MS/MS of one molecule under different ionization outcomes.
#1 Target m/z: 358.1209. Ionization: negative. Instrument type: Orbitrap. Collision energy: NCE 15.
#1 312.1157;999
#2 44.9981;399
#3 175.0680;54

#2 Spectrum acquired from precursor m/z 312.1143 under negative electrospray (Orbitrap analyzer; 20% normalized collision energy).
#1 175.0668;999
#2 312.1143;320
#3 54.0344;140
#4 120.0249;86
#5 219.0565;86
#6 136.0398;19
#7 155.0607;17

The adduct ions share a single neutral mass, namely 313.1227 from 358.1209 as [M+HCOO]-, 313.1216 from 312.1143 as [M-H]-.
Which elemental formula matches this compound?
C17H16FN3O2
Fragment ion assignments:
from the [M-H]- precursor, 175.0668 C10H8FN2-, 54.0344 C3H4N-
Inferred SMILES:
c1cc(F)ccc1-c1cc(C(=O)NCCc2ccoc2)n(C)n1
